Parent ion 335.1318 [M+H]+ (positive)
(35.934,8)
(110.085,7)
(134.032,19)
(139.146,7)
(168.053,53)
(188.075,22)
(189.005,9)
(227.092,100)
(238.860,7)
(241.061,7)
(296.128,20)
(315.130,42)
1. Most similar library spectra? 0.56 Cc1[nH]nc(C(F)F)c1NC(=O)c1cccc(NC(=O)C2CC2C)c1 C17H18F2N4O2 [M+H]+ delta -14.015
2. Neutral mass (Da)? 334.1241
3. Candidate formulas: C16H16F2N4O2 (+1.2 ppm), C14H22O9 (-5.6 ppm), C19H23FS2 (+6.0 ppm), C8H24Cl2N8S (+7.0 ppm), C9H21F2N4O5P (+8.3 ppm); 70 CHNOPSFCl formulas within 10 ppm
4. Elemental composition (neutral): C16H16F2N4O2
5. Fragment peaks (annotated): 315.130 C16H16FN4O2+, 296.128 C16H16N4O2+
6. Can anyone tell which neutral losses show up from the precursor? FH (hydrogen fluoride) to 315.130
7. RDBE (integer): 10
8. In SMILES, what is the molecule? Cc1[nH]nc(C(F)F)c1NC(=O)c1cccc(NC(=O)C2CC2)c1
9. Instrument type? Bruker timsTOF Pro 2
10. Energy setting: stepped 20/40/60 eV
11. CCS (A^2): 194.9
